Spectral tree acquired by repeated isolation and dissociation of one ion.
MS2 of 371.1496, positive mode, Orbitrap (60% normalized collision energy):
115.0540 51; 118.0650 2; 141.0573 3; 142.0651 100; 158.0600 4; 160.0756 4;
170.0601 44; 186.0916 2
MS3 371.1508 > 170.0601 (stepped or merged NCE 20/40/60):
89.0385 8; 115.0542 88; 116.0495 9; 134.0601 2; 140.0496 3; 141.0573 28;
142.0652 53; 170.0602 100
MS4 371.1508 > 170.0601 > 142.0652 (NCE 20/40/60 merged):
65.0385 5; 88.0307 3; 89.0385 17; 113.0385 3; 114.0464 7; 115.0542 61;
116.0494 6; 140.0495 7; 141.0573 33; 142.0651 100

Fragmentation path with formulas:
C22H19N4O2+ -(C11H11N3O)-> C11H8NO+ -(CO)-> C10H8N+
- Which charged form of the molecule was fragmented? [M+H]+
- what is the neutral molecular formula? C22H18N4O2
- Elucidated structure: Cn1nc(-c2ccccc2NC(=O)c2ccc(-n3cccc3)cc2)ccc1=O
